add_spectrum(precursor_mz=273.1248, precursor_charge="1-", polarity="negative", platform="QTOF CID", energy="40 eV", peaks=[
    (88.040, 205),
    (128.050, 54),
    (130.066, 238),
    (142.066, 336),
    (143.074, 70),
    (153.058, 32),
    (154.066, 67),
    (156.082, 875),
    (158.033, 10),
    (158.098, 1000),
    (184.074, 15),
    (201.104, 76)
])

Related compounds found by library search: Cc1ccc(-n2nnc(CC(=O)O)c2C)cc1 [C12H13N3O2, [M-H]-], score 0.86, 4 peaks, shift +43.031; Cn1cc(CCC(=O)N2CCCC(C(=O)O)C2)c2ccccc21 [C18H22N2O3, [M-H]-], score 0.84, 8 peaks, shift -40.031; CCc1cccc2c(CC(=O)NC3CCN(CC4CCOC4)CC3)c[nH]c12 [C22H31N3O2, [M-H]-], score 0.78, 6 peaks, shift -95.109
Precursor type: [M-H]-
Neutral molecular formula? C15H18N2O3
Precursor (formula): C15H17N2O3-
Label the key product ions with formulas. 158.098 C11H12N-; 156.082 C11H10N-; 142.066 C10H8N-
Substructures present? carboxylic acid; amide; benzene ring; indole
Elucidated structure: Cn1cc(CCC(=O)NCCC(=O)O)c2ccccc21
Can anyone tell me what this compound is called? 3-[3-(1-methyl-1H-indol-3-yl)propanamido]propanoic acid
